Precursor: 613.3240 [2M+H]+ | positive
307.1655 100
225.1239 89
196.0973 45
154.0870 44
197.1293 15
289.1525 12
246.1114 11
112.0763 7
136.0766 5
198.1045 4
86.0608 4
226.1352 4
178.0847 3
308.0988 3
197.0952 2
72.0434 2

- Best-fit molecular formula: C16H22N2O4
- Does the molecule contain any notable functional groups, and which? amide, lactam, morpholine, furan
- Structure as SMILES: O=C1CCCCC(CC(=O)N2CCOC(c3ccco3)C2)N1
- Exam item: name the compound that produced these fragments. 7-{2-[2-(furan-2-yl)morpholin-4-yl]-2-oxoethyl}azepan-2-one
- MS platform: Bruker timsTOF Pro 2
- Collision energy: 40 eV
- CCS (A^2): 233.7
